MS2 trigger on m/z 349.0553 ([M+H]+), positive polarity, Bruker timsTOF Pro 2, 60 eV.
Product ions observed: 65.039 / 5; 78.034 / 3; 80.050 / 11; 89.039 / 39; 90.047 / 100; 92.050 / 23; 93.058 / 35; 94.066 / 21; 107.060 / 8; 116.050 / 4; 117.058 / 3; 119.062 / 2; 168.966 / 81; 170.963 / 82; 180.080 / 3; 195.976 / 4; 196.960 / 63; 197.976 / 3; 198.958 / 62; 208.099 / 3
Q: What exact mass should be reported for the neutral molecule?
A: 348.0473
Q: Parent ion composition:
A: C16H18BrN2O2+
Q: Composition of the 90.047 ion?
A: C7H6+
Q: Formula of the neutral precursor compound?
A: C16H17BrN2O2
Q: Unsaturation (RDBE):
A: 9
Q: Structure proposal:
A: Cc1ccc(C(=O)N(CCO)Cc2cccnc2)c(Br)c1
